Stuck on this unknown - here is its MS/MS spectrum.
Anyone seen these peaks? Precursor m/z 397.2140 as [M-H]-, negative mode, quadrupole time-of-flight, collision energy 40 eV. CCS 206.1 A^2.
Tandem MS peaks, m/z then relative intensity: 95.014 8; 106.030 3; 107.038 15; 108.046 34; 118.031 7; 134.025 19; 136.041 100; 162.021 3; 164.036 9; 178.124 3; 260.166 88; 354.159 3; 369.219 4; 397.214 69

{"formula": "C23H30N2O4", "smiles": "CC(C)C(NC(=O)C12CC3CC(CC(C3)C1)C2)C(=O)Nc1ccc2c(c1)OCO2"}
